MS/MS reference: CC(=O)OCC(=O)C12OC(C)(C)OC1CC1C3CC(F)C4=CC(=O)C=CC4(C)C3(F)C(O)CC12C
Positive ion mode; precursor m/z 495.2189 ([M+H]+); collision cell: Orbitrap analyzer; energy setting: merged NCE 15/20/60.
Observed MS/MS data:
43.0177 (398)
121.0644 (1000)
253.1219 (242)
277.1220 (192)
291.1377 (325)
319.1326 (382)
337.1431 (464)
357.1492 (183)
